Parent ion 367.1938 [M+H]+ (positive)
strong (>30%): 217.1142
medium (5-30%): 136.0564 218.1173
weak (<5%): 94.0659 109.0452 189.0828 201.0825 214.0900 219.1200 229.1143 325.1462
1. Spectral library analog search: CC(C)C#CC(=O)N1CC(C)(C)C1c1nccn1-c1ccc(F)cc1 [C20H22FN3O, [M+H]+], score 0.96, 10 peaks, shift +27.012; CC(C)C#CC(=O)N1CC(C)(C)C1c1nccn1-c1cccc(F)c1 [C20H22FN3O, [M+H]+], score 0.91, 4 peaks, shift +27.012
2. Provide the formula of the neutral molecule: C21H23FN4O
3. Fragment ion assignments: 229.1143 C14H14FN2+, 217.1142 C13H14FN2+
4. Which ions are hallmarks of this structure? 109.0452 = fluorobenzyl
5. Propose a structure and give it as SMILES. c1(C2N(C(=O)C3(C#N)CC(C)C3)CC2(C)C)nccn1-c1ccc(F)cc1
6. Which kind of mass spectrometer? Bruker timsTOF Pro 2
7. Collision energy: 40 eV
8. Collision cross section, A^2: 186.7
